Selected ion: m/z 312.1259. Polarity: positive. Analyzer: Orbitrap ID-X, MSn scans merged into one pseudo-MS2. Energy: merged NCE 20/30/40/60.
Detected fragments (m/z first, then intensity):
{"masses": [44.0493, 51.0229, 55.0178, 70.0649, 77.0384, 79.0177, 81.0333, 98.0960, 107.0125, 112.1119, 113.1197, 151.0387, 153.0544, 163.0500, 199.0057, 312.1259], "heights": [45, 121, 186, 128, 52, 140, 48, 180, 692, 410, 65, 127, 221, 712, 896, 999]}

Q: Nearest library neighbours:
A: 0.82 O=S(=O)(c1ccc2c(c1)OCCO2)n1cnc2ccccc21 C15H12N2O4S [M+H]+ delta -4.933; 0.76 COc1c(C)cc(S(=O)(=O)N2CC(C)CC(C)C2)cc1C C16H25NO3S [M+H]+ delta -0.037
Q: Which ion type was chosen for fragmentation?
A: [M+H]+
Q: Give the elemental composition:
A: C15H21NO4S
Q: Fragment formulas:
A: 199.0057 C8H7O4S+; 113.1197 C7H15N+; 112.1119 C7H14N+; 107.0125 C6H3O2+; 98.0960 C6H12N+; 79.0177 C5H3O+; 70.0649 C4H8N+; 51.0229 C4H3+
Q: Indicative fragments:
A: 77.0384 = phenyl
Q: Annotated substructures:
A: sulfonamide, benzene ring, piperidine
Q: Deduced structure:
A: N1(S(=O)(=O)c2ccc3c(c2)OCCO3)CC(C)CC(C)C1
